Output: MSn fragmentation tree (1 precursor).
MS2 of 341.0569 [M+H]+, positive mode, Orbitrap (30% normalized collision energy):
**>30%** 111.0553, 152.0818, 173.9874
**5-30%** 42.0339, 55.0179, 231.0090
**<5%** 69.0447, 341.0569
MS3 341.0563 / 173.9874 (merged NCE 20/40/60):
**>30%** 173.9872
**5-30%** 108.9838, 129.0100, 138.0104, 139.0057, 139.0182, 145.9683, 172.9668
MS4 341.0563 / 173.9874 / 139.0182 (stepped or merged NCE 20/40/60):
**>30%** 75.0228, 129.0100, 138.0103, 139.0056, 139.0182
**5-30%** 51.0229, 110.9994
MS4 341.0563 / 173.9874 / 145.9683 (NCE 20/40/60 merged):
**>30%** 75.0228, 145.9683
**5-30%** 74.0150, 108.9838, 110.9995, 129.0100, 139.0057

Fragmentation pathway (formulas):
C14H15Cl2N4O2+, minus C7H9N3O2 gives C7H6Cl2N+, minus Cl gives C7H6ClN+
C14H15Cl2N4O2+, minus C7H9N3O2 gives C7H6Cl2N+, minus CH2N gives C6H4Cl2+
Question: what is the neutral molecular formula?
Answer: C14H14Cl2N4O2
Question: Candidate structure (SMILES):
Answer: Cc1noc(C2CN(CC(=O)Nc3ccc(Cl)c(Cl)c3)C2)n1
